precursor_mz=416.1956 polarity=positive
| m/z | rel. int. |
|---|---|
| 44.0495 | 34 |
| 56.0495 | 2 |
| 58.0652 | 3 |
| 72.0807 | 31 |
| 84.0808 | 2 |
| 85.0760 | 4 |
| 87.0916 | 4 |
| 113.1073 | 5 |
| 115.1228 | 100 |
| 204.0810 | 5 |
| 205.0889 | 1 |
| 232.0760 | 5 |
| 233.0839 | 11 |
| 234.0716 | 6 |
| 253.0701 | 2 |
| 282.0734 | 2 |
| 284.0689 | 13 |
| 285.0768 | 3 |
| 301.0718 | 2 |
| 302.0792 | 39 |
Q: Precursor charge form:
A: [M+H]+
Q: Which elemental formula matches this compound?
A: C23H24F3N3O
Q: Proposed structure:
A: C(F)(F)(F)c1ccc(C(c2ccc3cccnc3c2O)N2CCN(CC)CC2)cc1
Q: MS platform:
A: Orbitrap ID-X, MSn scans merged into one pseudo-MS2
Q: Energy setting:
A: NCE 15/20/40/60 merged
